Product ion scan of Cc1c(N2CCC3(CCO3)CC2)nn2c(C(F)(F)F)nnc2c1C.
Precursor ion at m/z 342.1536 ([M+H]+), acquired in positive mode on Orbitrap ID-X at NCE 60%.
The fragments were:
42.0337 24
56.0492 91
67.0539 35
79.0538 32
94.0648 20
95.0726 25
96.0803 100
244.0803 26
